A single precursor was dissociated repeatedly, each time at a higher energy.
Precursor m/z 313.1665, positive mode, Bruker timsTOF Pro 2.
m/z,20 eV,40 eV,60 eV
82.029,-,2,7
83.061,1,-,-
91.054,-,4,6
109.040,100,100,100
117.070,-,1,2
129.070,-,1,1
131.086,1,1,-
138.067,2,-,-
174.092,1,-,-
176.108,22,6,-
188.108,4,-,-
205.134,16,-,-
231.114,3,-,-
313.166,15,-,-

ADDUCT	[M+H]+
FRAGMENTS	205.134 C12H17N2O+, 176.108 C11H14NO+, 109.040 C5H5N2O+
FORMULA	C17H20N4O2
SMILES	c1ccc(C2C(CNC(=O)c3cn[nH]c3C)CC(=O)N2C)cc1
NAME	5-methyl-N-{[(2R,3S)-1-methyl-5-oxo-2-phenylpyrrolidin-3-yl]methyl}-1H-pyrazole-4-carboxamide
